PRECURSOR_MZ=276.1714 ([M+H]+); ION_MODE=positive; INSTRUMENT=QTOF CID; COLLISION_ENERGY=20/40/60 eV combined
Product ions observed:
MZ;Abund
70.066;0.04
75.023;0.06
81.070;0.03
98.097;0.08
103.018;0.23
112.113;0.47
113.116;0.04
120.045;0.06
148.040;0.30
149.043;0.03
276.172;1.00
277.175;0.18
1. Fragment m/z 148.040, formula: C8H6NO2+
2. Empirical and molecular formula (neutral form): C15H21N3O2
3. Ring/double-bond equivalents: 7
4. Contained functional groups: amide, tertiary amine, benzene ring, pyrrolidine
5. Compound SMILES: C1(C)CCC(CNC(=O)c2ccc(C(N)=O)cc2)N1C
